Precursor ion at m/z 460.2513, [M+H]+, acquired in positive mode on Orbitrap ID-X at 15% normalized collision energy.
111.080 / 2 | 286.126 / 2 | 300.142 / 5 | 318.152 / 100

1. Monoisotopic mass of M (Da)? 459.2443
2. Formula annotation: C26H37NO4S
3. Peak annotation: 318.152 C18H24NO2S+; 300.142 C18H22NOS+
4. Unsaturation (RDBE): 9
5. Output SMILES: C1CC(C(=O)N(c2cc(C3=CCCCC3)sc2C(=O)O)C2CCC(OC)CC2)CCC1C
